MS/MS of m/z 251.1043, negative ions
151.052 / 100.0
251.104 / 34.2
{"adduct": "[M-H]-", "neutral_mass": "252.1110", "formula": "C12H16N2O4", "precursor_ion": "C12H15N2O4-", "fragments": "151.052 C7H7N2O2-", "smiles": "COc1ccnc(C(=O)NC(C)C(C)C(=O)O)c1", "instrument": "Bruker timsTOF Pro 2", "collision_energy": "stepped 20/40 eV", "ccs": "159.7"}
